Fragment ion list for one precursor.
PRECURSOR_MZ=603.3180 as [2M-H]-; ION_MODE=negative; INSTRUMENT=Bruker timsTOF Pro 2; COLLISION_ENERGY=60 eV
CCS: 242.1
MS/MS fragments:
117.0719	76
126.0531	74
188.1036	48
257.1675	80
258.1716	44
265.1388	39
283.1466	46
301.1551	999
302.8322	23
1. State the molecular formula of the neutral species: C17H22N2O3
2. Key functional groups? carboxylic acid; amide; tertiary amine; benzene ring; pyrrolidine
3. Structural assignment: O=C(O)C1CCCN1CC(=O)NCC1(c2ccccc2)CC1
